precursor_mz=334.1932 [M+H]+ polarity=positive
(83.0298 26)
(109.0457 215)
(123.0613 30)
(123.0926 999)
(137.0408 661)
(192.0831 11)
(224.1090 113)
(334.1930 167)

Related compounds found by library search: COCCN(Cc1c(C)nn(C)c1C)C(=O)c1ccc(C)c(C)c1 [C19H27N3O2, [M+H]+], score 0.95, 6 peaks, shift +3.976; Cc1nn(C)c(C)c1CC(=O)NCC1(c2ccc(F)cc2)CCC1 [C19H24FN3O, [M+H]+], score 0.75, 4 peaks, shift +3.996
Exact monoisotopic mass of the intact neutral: 333.1853
Elemental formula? C18H24FN3O2
Fragmentation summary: 224.1090 C12H15FNO2+, 137.0408 C8H6FO+, 109.0457 C7H6F+
What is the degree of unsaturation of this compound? 8
Putative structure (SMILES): COCCN(Cc1c(C)nn(C)c1C)C(=O)c1ccc(C)c(F)c1
Instrument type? Bruker timsTOF Pro 2
CE: stepped 20/40/60 eV
CCS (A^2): 183.6
